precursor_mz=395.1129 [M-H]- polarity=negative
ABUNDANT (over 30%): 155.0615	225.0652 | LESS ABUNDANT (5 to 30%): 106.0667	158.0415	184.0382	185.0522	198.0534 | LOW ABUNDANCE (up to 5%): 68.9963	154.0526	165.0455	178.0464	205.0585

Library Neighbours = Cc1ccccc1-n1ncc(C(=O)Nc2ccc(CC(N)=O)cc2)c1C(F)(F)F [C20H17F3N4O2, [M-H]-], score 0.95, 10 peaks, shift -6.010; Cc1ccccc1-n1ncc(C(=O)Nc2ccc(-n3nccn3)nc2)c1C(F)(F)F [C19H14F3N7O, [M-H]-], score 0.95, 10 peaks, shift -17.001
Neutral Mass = 396.1198
Formula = C21H15F3N4O
Fragments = 225.0652 C11H8F3N2-, 185.0522 C11H6FN2-, 155.0615 C10H7N2-, 68.9963 CF3-
Rdbe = 15
Smiles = Cc1ccccc1-n1ncc(C(=O)Nc2ccc3ncccc3c2)c1C(F)(F)F
Instrument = Bruker timsTOF Pro 2
Collision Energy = 40 eV
Ccs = 194.7
